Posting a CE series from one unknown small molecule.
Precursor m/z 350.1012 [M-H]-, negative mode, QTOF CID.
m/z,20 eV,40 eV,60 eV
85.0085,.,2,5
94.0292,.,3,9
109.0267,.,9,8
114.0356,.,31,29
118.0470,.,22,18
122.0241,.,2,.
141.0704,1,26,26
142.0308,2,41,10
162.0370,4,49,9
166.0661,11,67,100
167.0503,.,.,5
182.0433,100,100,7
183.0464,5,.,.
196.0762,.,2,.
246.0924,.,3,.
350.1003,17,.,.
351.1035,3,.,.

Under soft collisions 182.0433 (C6H7F3NO2-) leads; under hard collisions 166.0661 (C12H8N-) leads.
1. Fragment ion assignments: 182.0433 C6H7F3NO2-, 166.0661 C12H8N-, 162.0370 C6H6F2NO2-, 142.0308 C6H5FNO2-, 141.0704 C11H9-, 118.0470 C5H6F2N-
2. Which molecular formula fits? C18H16F3NO3
3. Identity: (3S,4S)-1-[2-(naphthalen-2-yl)acetyl]-4-(trifluoromethyl)pyrrolidine-3-carboxylic acid
4. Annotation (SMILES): O=C(O)C1CN(C(=O)Cc2ccc3ccccc3c2)CC1C(F)(F)F
